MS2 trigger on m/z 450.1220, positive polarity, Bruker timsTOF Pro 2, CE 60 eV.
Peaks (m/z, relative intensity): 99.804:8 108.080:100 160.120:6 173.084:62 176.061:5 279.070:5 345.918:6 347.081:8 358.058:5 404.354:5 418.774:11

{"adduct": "[M+Na]+", "formula": "C19H26ClN3O4S", "name": "4-(2-chlorobenzenesulfonyl)-2-[4-(cyclopropylmethyl)piperazine-1-carbonyl]morpholine", "smiles": "O=C(C1CN(S(=O)(=O)c2ccccc2Cl)CCO1)N1CCN(CC2CC2)CC1"}
